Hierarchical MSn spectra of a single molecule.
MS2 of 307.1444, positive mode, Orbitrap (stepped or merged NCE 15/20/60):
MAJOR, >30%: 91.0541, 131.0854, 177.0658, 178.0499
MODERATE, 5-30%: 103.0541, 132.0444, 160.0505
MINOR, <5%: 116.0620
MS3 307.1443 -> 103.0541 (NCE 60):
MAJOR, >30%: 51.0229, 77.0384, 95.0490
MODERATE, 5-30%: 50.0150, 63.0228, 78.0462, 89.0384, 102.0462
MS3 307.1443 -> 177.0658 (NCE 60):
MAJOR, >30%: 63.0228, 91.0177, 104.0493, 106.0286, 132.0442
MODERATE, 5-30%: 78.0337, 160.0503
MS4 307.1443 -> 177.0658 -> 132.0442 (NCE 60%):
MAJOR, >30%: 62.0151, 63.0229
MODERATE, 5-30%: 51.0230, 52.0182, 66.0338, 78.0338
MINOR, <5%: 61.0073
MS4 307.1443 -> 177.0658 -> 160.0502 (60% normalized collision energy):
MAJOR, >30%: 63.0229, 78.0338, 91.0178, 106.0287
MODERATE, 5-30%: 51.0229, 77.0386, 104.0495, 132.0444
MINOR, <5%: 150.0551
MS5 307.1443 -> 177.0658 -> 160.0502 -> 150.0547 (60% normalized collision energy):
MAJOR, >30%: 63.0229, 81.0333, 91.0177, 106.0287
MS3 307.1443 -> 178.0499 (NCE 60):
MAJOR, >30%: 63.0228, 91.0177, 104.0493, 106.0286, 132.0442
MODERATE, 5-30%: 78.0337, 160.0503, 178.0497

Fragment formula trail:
C19H19N2O2+ -(C11H12N2O2)-> C8H7+
C19H19N2O2+ -(C10H10)-> C9H9N2O2+ -(CH3NO)-> C8H6NO+
ADDUCT: [M+H]+
FORMULA: C19H18N2O2
SMILES: Cc1nc2c(C(=O)NC3(c4ccccc4)CCC3)cccc2o1
